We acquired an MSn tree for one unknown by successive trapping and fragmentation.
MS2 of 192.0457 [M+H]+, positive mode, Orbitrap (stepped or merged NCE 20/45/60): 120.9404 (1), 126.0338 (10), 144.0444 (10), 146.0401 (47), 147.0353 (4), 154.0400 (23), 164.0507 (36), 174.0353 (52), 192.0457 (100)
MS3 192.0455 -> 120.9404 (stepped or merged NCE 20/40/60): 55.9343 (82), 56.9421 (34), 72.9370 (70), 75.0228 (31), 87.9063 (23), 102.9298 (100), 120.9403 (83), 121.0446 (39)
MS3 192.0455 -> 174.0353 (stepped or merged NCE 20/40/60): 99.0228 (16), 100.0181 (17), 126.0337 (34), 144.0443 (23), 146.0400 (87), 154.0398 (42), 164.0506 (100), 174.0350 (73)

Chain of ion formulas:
C10H7FNO2+ -(H2O)-> C10H5FNO+
{"formula": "C10H6FNO2", "smiles": "O=C(O)c1cc(F)cc2cccnc12"}
